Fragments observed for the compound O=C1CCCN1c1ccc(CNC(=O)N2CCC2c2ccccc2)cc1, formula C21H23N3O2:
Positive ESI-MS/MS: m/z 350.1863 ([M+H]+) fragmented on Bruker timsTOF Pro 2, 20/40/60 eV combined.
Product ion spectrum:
Strong, above 30% of base peak: 117.070, 162.092, 174.092, 217.098. Medium, 5-30%: 91.054, 106.066, 115.055, 131.086, 146.097. Weak, below 5%: 69.034, 131.073, 144.081, 246.125, 350.186.
CCS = 190.1
